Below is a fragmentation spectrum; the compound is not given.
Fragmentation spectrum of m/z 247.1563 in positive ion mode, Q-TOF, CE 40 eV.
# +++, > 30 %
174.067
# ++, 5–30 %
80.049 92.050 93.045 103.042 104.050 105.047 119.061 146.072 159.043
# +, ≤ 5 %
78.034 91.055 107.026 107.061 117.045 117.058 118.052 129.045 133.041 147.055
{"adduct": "[M+H]+", "formula": "C13H18N4O", "groups": "amide; pyrazole", "smiles": "CCC(C)NC(=O)c1cnn(C)c1-n1cccc1"}
